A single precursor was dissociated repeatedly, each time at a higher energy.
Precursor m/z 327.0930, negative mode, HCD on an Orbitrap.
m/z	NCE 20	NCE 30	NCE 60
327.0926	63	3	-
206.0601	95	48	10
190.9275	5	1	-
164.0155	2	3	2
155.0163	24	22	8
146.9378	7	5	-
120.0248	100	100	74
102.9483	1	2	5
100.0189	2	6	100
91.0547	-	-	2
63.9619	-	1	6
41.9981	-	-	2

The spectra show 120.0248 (C7H3FN-) as the strongest signal at low energy, with 100.0189 (C7H2N-) taking its place at high energy.
adduct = [M-H]-
fragments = 206.0601 C14H8NO-; 120.0248 C7H3FN-; 100.0189 C7H2N-
formula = C21H13FN2O
smiles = c12ccc(NC(=O)c3ccc(C#N)cc3F)cc1Cc1ccccc1-2
